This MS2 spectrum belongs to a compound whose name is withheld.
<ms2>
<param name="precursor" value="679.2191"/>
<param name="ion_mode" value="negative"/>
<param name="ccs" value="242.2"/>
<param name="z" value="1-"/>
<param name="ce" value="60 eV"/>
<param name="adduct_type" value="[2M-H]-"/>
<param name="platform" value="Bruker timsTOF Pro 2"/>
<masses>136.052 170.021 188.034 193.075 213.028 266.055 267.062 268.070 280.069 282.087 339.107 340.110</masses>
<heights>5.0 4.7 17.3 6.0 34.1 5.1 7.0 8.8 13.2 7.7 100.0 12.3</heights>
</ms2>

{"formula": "C15H15F3N4O2", "smiles": "CNC(=O)Cn1nc(NC(=O)c2ccc(C(F)(F)F)cc2)cc1C"}
